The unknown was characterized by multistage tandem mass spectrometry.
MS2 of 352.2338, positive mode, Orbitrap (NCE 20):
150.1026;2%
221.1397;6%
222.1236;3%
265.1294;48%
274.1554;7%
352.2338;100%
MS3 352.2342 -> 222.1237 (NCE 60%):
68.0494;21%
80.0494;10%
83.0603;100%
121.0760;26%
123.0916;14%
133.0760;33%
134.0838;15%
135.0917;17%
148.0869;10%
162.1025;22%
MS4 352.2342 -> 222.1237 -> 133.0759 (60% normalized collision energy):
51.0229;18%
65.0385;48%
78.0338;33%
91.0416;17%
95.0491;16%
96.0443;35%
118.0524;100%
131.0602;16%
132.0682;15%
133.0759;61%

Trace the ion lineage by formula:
C17H30N5O3+ -(C6H14N2O)-> C11H16N3O2+ -(C3H7NO2)-> C8H9N2+
1. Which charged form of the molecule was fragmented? [M+H]+
2. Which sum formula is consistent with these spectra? C17H29N5O3
3. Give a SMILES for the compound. COCC(=O)NC1CN(C(=O)N(C)CC(C)C)CC1c1nccn1C
